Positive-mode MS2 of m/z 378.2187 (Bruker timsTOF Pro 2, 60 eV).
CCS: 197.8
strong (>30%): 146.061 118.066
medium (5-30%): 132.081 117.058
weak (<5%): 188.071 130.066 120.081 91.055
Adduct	[M+H]+
Neutral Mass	377.2103
Precursor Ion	C23H28N3O2+
Fragments	188.071 C11H10NO2+; 146.061 C9H8NO+; 132.081 C9H10N+; 118.066 C8H8N+; 117.058 C8H7N+; 91.055 C7H7+
Diagnostic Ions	91.055 = benzyl/tropylium
Formula	C23H27N3O2
Rdbe	12
Groups	amide; benzene ring; pyridine
Smiles	CC(=O)N1CCc2cc(C(=O)N(C(C)C)C3CCCc4cccnc43)ccc21
